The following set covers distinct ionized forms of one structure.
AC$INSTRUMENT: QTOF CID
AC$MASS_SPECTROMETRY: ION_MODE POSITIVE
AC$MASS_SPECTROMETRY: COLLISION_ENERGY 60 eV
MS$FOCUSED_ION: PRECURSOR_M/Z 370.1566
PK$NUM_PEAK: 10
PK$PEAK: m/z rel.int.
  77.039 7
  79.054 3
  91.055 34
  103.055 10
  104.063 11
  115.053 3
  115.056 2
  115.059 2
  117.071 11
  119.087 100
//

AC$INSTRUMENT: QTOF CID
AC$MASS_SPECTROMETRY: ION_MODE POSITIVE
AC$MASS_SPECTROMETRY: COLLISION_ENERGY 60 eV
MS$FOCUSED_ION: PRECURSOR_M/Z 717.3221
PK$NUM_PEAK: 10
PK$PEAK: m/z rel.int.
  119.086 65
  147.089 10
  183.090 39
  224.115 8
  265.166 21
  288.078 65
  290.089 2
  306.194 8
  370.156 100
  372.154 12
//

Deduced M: 347.1674 from 370.1566 as [M+Na]+, 347.1664 from 717.3221 as [2M+Na]+.
{"formula": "C18H25N3O2S", "fragments": "from the [M+Na]+ precursor, 119.087 C9H11+; 117.071 C9H9+; 104.063 C8H8+; 103.055 C8H7+; 91.055 C7H7+", "smiles": "c1(C)nnc(S(=O)(=O)Cc2cc(C)cc(C)c2)n1C1CCCCC1"}
